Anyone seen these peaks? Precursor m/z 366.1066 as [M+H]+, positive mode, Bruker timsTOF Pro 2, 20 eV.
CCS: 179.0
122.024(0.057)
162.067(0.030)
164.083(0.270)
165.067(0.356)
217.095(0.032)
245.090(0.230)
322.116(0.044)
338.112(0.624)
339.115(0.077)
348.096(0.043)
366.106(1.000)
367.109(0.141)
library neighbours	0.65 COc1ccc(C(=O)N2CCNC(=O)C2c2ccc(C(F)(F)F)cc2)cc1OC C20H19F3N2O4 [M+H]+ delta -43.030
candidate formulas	C17H14F3N3O3 (+1.6 ppm), C12H15ClF3N7O (+4.0 ppm), C11H15F3N7O2P (+4.5 ppm), C14H18F3N3O3S (-7.6 ppm); 115 CHNOPSFCl formulas within 10 ppm
formula	C17H14F3N3O3
fragments	348.096 C17H13F3N3O2+, 338.112 C16H15F3N3O2+, 322.116 C16H15F3N3O+, 245.090 C11H12F3N2O+, 217.095 C10H12F3N2+
groups	amide, lactam, benzene ring, pyridine, piperazine, trifluoromethyl
smiles	O=C1NCCN(C(=O)c2ncccc2O)C1c1ccc(C(F)(F)F)cc1
